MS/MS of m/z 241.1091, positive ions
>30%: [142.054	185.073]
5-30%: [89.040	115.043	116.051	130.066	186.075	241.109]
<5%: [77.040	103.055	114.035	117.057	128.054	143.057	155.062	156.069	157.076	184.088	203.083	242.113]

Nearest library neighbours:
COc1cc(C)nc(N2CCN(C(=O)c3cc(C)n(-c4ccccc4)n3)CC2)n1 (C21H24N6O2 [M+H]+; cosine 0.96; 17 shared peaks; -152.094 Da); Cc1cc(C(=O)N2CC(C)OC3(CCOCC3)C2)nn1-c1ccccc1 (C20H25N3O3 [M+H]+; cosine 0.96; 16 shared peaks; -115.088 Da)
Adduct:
[M+H]+
State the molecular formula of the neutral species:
C13H12N4O
Loss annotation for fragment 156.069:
C3H5N2O
In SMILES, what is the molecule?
n1c(C)noc1-c1cc(C)n(-c2ccccc2)n1
Which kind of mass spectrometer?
Bruker timsTOF Pro 2
Collision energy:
stepped 20/40/60 eV
CCS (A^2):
154.3
